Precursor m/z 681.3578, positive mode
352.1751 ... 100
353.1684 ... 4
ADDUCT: [2M+Na]+
NEUTRAL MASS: 329.1852
FORMULA: C17H23N5O2
FRAGMENTS: 352.1751 C17H23N5NaO2+
INSTRUMENT: Bruker timsTOF Pro 2
COLLISION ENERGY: 20 eV
CCS: 269.0
